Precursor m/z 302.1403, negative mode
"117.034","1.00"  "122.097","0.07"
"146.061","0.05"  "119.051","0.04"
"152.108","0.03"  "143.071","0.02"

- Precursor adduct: [M-H]-
- what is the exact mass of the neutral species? 303.1471
- Give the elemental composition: C17H21NO4
- SMILES: C(NCc1cc2ccccc2o1)C(C(=O)O)C1CCOCC1
- Which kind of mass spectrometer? Bruker timsTOF Pro 2
- Which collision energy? 40 eV
- CCS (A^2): 180.6
